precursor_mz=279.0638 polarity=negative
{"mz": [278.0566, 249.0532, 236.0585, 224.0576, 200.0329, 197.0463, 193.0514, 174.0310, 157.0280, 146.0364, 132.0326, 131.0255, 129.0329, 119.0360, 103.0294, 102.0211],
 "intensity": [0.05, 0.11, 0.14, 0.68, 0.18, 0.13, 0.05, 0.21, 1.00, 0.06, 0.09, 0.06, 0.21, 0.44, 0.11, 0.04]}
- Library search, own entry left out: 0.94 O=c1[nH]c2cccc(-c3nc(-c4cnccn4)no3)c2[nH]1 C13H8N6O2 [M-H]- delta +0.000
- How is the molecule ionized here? [M-H]-
- Deduce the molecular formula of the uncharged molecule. C13H8N6O2
- Which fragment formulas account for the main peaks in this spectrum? 200.0329 C9H4N4O2-; 119.0360 C5H3N4-; 103.0294 C6H3N2-
- Count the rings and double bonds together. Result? 13
- Assigned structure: O=c1[nH]c2cccc(-c3nc(-c4ccncn4)no3)c2[nH]1
- Molecule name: 4-[3-(pyrimidin-4-yl)-1,2,4-oxadiazol-5-yl]-2,3-dihydro-1H-1,3-benzodiazol-2-one
- Which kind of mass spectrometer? Bruker timsTOF Pro 2
- Collision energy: 40 eV
- CCS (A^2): 175.0
